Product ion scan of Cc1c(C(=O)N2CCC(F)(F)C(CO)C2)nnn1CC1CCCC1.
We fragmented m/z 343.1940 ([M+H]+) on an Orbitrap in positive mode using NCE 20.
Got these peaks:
mz <- c(83.0855, 114.0712, 134.0775, 164.1068, 166.1226, 184.1331, 210.1237, 221.1397, 293.1770, 315.1878, 323.1870, 343.1934)
height <- c(31, 65, 35, 35, 279, 100, 171, 40, 43, 121, 33, 999)
assignment <- c("C6H11+", "C6H9FN+", "C6H10F2N+", NA, NA, NA, NA, "C11H17N4O+", "C15H22FN4O+", NA, "C16H24FN4O2+", "C16H25F2N4O2+")
